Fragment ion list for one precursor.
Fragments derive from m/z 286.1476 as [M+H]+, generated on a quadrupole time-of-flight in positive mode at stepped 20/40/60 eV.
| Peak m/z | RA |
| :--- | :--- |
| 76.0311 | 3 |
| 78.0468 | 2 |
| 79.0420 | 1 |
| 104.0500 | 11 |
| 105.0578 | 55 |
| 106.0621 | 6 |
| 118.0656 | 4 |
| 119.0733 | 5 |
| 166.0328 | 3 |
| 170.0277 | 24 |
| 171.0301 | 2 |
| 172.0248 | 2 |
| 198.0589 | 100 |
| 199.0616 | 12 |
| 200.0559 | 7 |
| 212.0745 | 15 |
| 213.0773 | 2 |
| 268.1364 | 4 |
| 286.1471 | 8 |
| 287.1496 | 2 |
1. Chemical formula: C14H23NO3S
2. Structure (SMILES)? CCS(=O)(=O)c1ccc(NCC(O)C(C)(C)C)cc1
